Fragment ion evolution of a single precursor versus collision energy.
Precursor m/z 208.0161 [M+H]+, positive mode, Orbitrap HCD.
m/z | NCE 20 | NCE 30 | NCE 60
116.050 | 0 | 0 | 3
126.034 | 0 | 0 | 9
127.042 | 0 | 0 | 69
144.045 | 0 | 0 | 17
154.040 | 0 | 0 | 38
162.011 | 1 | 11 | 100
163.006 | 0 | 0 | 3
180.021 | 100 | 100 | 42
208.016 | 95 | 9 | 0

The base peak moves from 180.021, C9H7ClNO+, at the lowest energy to 162.011, C9H5ClN+, at the highest.
FRAGMENTS	180.021 C9H7ClNO+; 162.011 C9H5ClN+; 144.045 C9H6NO+; 127.042 C9H5N+
FORMULA	C10H6ClNO2
SMILES	O=C(O)c1nc2ccccc2cc1Cl
NAME	3-chloroquinoline-2-carboxylic acid
